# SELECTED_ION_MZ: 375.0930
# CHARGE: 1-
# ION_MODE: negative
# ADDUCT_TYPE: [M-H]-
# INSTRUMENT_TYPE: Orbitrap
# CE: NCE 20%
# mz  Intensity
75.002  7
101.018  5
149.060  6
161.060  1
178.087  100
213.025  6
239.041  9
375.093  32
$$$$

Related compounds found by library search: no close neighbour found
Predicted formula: C19H21ClN2O2S
Superclass/class: Organoheterocyclic compounds / Benzazepines
Which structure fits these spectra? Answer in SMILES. Oc1cc2c(cc1O)CN(C(=S)NCCc1ccc(Cl)cc1)CCC2
Substance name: TO0A0464
